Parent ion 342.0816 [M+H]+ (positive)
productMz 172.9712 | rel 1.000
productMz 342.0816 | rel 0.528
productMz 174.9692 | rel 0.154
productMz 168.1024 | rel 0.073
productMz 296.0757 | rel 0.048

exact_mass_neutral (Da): 341.0739. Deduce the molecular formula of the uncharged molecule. C14H20BrN3O2. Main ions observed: 296.0757 C13H19BrN3+, 172.9712 C5H6BrN2+, 168.1024 C9H14NO2+. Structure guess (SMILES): Cn1ncc(Br)c1CN1CC2CCCCC2C1C(=O)O. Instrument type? Bruker timsTOF Pro 2. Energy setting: 20 eV. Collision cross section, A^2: 165.7.
